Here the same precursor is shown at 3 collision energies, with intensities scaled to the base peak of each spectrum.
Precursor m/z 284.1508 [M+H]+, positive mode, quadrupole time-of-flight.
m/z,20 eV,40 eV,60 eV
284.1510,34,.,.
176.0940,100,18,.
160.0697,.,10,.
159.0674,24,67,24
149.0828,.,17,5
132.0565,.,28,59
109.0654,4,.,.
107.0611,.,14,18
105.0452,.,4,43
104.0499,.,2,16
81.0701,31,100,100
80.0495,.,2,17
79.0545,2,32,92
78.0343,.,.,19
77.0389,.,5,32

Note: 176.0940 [C8H10N5+] is the top peak at low CE, replaced by 81.0701 [C6H9+] once the energy is high.
Question: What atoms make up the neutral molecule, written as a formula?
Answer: C15H17N5O
Question: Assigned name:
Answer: N-{[2-(1H-1,2,4-triazol-1-yl)pyridin-3-yl]methyl}cyclohex-3-ene-1-carboxamide
Question: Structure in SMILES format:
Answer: O=C(NCc1cccnc1-n1cncn1)C1CC=CCC1
